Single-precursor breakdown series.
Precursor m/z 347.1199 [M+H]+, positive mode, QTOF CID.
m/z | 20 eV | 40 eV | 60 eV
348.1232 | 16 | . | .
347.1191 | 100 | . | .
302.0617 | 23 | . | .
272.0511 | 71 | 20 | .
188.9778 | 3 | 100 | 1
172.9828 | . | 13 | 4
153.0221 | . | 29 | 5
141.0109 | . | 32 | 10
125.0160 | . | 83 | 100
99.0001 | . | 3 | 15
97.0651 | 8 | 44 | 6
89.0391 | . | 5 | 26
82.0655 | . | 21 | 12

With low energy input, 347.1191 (C15H24ClN2O3S+) is the prominent product ion; with high energy input, 125.0160 (C7H6Cl+) is.
fragments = 302.0617 C13H17ClNO3S+; 272.0511 C12H15ClNO2S+; 188.9778 C7H6ClO2S+; 172.9828 C7H6ClOS+; 125.0160 C7H6Cl+; 97.0651 C6H9O+; 89.0391 C7H5+; 82.0655 C5H8N+
formula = C15H23ClN2O3S
smiles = c1cc(S(=O)(=O)NCC2(N(C)C)CCOCC2)c(Cl)cc1C
